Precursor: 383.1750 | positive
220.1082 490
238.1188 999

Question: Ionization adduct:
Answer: [M+H]+
Question: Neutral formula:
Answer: C17H26N4O4S
Question: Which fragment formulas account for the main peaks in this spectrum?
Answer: 220.1082 C11H14N3O2+
Question: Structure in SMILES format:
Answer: C1CCCCC1S(=O)(=O)NC(=O)c1cnn2c1CC(CNC(C)=O)CC2
Question: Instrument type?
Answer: Orbitrap ID-X
Question: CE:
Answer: 15% (normalized)
